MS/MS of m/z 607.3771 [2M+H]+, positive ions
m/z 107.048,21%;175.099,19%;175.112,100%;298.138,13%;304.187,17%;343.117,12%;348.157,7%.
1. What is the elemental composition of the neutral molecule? C18H25NO3
2. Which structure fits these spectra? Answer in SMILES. OC(=O)C1CCCCN1Cc1cccc(OC2CCCC2)c1
3. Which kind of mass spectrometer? Bruker timsTOF Pro 2
4. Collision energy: 60 eV
5. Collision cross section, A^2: 251.0
